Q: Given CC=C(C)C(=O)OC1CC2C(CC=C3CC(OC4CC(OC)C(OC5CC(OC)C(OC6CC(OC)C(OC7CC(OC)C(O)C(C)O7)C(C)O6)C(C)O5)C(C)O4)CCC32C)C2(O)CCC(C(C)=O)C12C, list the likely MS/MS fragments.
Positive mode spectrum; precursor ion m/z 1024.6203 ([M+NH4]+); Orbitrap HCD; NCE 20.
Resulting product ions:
Large [over 30%]: 97.065 [C6H9O+],145.086 [C7H13O3+]
Medium [5 to 30%]: 95.049 [C6H7O+],113.060 [C6H9O2+],161.081 [C7H13O4+],295.206,313.217 [C21H29O2+]
Small [up to 5%]: 306.192
